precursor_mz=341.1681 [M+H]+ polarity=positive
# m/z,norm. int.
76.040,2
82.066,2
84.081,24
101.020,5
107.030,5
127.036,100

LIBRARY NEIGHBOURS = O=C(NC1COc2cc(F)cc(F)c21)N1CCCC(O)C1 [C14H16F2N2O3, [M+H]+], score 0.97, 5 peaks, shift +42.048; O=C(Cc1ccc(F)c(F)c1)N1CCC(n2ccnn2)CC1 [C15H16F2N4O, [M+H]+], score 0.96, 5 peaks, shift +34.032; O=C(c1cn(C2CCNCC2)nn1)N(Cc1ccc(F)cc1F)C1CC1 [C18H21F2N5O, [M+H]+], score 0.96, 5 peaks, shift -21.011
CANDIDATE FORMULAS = C17H22F2N2O3 (+2.9 ppm), C15H19F3N6 (-4.4 ppm), C12H23ClF2N6O (+5.4 ppm), C10H25FN8S2 (-5.7 ppm); 45 CHNOPSFCl formulas within 10 ppm
FORMULA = C17H22F2N2O3
FRAGMENTS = 127.036 C7H5F2+, 84.081 C5H10N+
SMILES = CCOC(=O)N(C)C1CCN(C(=O)Cc2cc(F)ccc2F)CC1
INSTRUMENT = Bruker timsTOF Pro 2
COLLISION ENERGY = 60 eV
CCS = 177.0
